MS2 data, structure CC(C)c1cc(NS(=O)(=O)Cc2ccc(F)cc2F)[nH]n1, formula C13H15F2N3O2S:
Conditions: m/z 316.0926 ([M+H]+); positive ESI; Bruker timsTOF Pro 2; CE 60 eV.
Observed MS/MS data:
(216.094, 3) (130.008, 3) (127.036, 100) (110.072, 4) (107.030, 9) (101.020, 13) (96.056, 3) (77.039, 2)
CCS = 165.3
